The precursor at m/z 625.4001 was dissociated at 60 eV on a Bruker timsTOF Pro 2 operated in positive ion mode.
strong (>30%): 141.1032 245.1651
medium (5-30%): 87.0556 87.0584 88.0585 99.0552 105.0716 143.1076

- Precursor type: [2M+H]+
- Identify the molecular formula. C18H24N4O
- Major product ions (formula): 245.1651 C15H21N2O+; 141.1032 C7H13N2O+; 105.0716 C8H9+
- What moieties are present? urea, benzene ring, imidazole
- Best-matching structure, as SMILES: CC(c1ccccc1)N(CC1CC1)C(=O)NCCn1ccnc1
- Identify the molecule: 1-(cyclopropylmethyl)-3-[2-(1H-imidazol-1-yl)ethyl]-1-(1-phenylethyl)urea
